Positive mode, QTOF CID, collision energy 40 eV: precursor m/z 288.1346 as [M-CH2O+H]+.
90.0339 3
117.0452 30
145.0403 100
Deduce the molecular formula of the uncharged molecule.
C16H19N3O4
Fragment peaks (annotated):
145.0403 C8H5N2O+; 117.0452 C7H5N2+
Deduced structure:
Cn1cc(C(=O)NC2CCC(C(=O)O)CC2)c(-c2ccco2)n1
